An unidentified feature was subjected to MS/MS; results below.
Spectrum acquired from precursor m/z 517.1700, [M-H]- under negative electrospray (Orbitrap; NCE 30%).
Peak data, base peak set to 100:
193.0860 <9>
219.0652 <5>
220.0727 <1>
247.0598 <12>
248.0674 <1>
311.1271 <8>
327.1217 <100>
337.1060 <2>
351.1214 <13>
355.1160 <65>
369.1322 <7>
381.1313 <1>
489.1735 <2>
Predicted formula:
C26H30O11
What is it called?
Phellamurin
Write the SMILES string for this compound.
CC(C)=CCc1c(OC2OC(CO)C(O)C(O)C2O)cc(O)c2c1OC(c1ccc(O)cc1)C(O)C2=O
